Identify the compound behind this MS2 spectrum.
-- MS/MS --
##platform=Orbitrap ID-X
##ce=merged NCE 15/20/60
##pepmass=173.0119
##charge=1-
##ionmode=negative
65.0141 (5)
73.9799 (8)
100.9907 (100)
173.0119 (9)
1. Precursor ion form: [M-H]-
2. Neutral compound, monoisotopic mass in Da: 174.0196
3. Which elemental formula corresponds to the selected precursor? C6H6ClN2O2-
4. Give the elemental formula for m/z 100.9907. C3H2ClN2-
5. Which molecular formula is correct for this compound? C6H7ClN2O2
6. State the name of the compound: 3-(4-chloro-1H-pyrazol-1-yl)propanoic acid
7. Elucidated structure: O=C(O)CCn1cc(Cl)cn1
